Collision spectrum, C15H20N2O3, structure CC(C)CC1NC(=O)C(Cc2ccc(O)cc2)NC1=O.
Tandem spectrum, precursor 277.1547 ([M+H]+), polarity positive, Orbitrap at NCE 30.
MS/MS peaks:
86.097 37
107.049 43
136.076 100
171.113 20
204.139 15
